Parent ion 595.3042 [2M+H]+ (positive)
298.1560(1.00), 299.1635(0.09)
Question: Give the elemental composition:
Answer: C17H19N3O2
Question: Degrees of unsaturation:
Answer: 10
Question: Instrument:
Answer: Bruker timsTOF Pro 2
Question: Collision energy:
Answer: 20 eV
Question: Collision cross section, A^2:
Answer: 225.6
